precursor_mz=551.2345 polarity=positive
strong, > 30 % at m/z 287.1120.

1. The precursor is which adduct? [2M+Na]+
2. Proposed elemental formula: C12H16N4O3
3. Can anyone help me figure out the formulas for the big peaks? 287.1120 C12H16N4NaO3+
4. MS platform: Bruker timsTOF Pro 2
5. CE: 20 eV
6. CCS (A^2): 244.6
